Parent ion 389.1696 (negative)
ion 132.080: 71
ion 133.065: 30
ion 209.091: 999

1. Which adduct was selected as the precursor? [M+HCOO]-
2. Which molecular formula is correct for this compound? C17H23F3N2O2
3. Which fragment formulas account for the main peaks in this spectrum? 209.091 C8H12F3N2O-, 133.065 C9H9O-, 132.080 C9H10N-
4. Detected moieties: alcohol, urea, benzene ring, trifluoromethyl
5. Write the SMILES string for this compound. O=C(NC(CO)Cc1ccccc1)NC1CCCC(C(F)(F)F)C1
6. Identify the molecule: 3-[(2S)-1-hydroxy-3-phenylpropan-2-yl]-1-[3-(trifluoromethyl)cyclohexyl]urea
7. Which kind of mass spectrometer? Bruker timsTOF Pro 2
8. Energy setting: 40 eV
9. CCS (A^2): 194.2
